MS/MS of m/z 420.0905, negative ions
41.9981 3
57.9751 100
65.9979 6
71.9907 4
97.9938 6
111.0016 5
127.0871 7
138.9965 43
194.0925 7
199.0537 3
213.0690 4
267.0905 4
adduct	[M-H]-
neutral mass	421.0975
candidate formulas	C18H20ClN5O3S (+0.6 ppm), C24H20FNOS2 (+1.8 ppm), C10H24ClN7O5S2 (+2.1 ppm), C13H20N5O9P (-5.0 ppm); 113 CHNOPSFCl formulas within 5 ppm
formula	C18H20ClN5O3S
fragments	138.9965 C5H3N2OS-; 127.0871 C6H11N2O-; 111.0016 C4H3N2S-; 97.9938 C3H2N2S-; 41.9981 CNO-
rdbe	11
groups	amide, urea, benzene ring, piperidine, thiazole, aryl chloride
smiles	NC(=O)C1CCN(C(=O)Cc2csc(NC(=O)Nc3ccc(Cl)cc3)n2)CC1
name	1-[2-(2-{[(4-CHLOROPHENYL)CARBAMOYL]AMINO}-1,3-THIAZOL-4-YL)ACETYL]PIPERIDINE-4-CARBOXAMIDE
instrument	Orbitrap ID-X
collision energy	NCE 60
